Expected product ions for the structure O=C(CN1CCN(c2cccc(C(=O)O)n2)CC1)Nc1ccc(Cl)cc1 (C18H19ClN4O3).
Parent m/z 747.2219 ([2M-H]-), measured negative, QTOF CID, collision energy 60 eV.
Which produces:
strong (>30%): 126.0112 329.1174
weak (<5%): 82.0302 93.0466 209.0476
Ion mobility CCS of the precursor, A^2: 269.1
